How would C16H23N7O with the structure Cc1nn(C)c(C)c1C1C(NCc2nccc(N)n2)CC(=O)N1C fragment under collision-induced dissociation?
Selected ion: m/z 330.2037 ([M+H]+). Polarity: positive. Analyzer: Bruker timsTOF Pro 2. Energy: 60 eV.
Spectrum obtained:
+++ (>30%) | 123.0919 [C7H11N2+] 147.0924 [C9H11N2+]
++ (5-30%) | 81.0465 [C4H5N2+] 82.0662 [C5H8N+] 83.0607 [C4H7N2+] 93.0445 [C5H5N2+] 96.0560 [C4H6N3+] 108.0816 [C7H10N+] 109.0633 110.0713 [C5H8N3+] 112.0648 [C5H8N2O+] 122.0982 133.0758 [C8H9N2+] 134.0850 [C8H10N2+] 137.0727 137.1072 [C8H13N2+] 149.1091 [C9H13N2+] 162.1029 [C9H12N3+] 178.1355 [C10H16N3+] 213.1172
CCS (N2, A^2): 179.1
